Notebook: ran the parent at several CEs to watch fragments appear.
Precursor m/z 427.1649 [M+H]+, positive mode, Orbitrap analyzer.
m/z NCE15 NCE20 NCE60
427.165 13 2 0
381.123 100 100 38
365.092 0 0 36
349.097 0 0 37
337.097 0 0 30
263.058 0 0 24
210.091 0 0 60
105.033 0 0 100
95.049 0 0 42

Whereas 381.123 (C24H17N2O3+) is the most intense fragment under gentle conditions, 105.033 (C7H5O+) prevails under harsh ones.
1. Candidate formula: C26H22N2O4
2. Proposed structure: CCOC(=O)c1nn(-c2cccc(OC)c2)c(-c2ccccc2)c1C(=O)c1ccccc1
